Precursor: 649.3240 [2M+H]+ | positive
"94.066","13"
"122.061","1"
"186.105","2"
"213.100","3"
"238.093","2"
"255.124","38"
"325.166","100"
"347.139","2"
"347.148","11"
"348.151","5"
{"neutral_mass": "324.1586", "formula": "C18H20N4O2", "fragments": "325.166 C18H21N4O2+; 255.124 C14H15N4O+; 213.100 C13H13N2O+; 94.066 C6H8N+", "groups": "amide, nitrile, benzene ring", "smiles": "CC(C)C(=O)Nc1cccc(-c2noc(C3(C#N)CCCC3)n2)c1", "instrument": "Bruker timsTOF Pro 2", "collision_energy": "40 eV", "ccs": "245.7"}
